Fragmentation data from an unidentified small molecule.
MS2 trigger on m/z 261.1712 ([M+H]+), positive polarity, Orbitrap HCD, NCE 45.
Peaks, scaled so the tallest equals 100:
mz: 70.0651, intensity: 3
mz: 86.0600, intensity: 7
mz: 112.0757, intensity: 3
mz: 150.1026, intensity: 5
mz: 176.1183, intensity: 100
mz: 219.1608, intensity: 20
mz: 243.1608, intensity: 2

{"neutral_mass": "260.1637", "fragments": "219.1608 C12H19N4+; 176.1183 C10H14N3+; 150.1026 C8H12N3+; 86.0600 C4H8NO+", "neutral_losses": "C2H2O (ketene) to 219.1608", "formula": "C14H20N4O", "rdbe": "7", "groups": "amide, aniline nitrogen, piperazine, pyrimidine", "smiles": "CC(=O)N1CCN(c2ncc3c(n2)CCCC3)CC1", "name": "1-[4-(5,6,7,8-tetrahydroquinazolin-2-yl)piperazin-1-yl]ethan-1-one"}
